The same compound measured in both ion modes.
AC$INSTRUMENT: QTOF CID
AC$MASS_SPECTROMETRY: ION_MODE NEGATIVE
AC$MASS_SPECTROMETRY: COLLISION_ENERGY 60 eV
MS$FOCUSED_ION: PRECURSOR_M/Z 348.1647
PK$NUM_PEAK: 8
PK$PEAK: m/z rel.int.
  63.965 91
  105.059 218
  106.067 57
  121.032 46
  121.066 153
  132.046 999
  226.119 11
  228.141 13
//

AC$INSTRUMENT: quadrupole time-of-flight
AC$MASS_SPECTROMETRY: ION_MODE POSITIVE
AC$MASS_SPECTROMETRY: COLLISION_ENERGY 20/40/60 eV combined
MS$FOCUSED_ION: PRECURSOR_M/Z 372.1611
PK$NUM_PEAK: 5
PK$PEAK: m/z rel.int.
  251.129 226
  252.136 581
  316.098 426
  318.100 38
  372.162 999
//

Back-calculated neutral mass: 349.1720 from 348.1647 as [M-H]-; 349.1719 from 372.1611 as [M+Na]+.
1. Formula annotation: C19H27NO3S
2. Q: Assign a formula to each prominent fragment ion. from the [M+Na]+ precursor, 316.098 C15H19NNaO3S+, 252.136 C15H19NNaO+
3. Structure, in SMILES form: CC(C)(C)S(=O)(=O)Cc1cccc(NC(=O)CC2=CCCCC2)c1
